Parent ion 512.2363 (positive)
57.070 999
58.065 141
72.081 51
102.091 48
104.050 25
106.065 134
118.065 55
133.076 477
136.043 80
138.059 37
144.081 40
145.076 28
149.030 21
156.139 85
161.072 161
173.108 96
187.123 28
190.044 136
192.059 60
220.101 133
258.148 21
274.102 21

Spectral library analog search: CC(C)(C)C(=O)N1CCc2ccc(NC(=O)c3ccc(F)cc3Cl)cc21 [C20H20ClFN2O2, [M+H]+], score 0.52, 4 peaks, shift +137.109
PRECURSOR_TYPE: [M+H]+
Q: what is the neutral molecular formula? C23H37N5O4S2
Is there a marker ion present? 57.070 = butyl cation
Substructure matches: amide, secondary amine, sulfonamide, thioether, benzene ring
Any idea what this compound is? Litronesib
Molecular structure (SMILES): CCNCCS(=O)(=O)NCC1(c2ccccc2)SC(NC(=O)C(C)(C)C)=NN1C(=O)C(C)(C)C
Which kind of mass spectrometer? Orbitrap ID-X
Which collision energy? NCE 60
